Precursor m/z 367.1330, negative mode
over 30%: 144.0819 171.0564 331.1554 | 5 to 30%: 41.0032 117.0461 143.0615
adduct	[M+Cl]-
neutral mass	332.1637
candidate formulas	C12H21F5N4O (+0.1 ppm), C16H25FO6 (+0.2 ppm), C20H20N4O (-0.3 ppm); 23 CHNOPSFCl formulas within 5 ppm
formula	C20H20N4O
rdbe	13
smiles	CC(c1cccc(C#N)c1)N(C)C(=O)CCc1[nH]nc2ccccc12
name	N-[1-(3-cyanophenyl)ethyl]-3-(1H-indazol-3-yl)-N-methylpropanamide
instrument	Orbitrap ID-X, MSn scans merged into one pseudo-MS2
collision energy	NCE 15/20/40/60 merged
